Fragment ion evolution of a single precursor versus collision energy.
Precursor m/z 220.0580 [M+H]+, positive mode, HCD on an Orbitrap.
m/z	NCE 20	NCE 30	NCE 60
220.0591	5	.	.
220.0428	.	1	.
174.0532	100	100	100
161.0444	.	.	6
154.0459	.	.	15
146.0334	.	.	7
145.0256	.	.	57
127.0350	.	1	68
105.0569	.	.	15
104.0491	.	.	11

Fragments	174.0532 C8H7F3N+, 154.0459 C8H6F2N+, 145.0256 C7H4F3+, 127.0350 C7H5F2+, 105.0569 C7H7N+, 104.0491 C7H6N+
Formula	C9H8F3NO2
Smiles	O=C(O)CNc1cccc(C(F)(F)F)c1
